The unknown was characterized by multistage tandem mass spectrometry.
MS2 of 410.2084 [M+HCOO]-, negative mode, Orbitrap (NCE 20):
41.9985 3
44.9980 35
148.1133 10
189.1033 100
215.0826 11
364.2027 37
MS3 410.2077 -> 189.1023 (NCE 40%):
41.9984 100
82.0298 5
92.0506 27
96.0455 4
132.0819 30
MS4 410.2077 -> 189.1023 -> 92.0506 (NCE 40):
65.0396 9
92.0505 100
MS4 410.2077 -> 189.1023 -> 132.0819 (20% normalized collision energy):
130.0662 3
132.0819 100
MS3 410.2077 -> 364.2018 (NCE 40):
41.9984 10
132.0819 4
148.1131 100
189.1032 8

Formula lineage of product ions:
C23H28N3O4- -(C12H15NO3)-> C11H13N2O- -(C5H7NO)-> C6H6N-
C23H28N3O4- -(C12H15NO3)-> C11H13N2O- -(C2H3NO)-> C9H10N-
C23H28N3O4- -(CH2O2)-> C22H26N3O2-
Which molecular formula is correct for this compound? C22H27N3O2
Assigned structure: CC(C)(C)c1ccc(NC(=O)NCC2CC(=O)N(c3ccccc3)C2)cc1
